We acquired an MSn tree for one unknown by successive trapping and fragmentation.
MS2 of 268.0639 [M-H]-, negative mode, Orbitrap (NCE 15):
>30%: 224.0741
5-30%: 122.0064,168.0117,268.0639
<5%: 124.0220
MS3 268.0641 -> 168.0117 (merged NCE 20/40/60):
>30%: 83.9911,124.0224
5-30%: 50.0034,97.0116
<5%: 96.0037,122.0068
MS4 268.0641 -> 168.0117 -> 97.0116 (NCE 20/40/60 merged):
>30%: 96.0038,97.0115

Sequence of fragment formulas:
C12H14NO4S- -(C5H8O2)-> C7H6NO2S- -(C2HNO2)-> C5H5S-
FORMULA: C12H15NO4S
SMILES: CC(C)(C)OC(=O)N1CCc2sc(C(=O)O)cc21
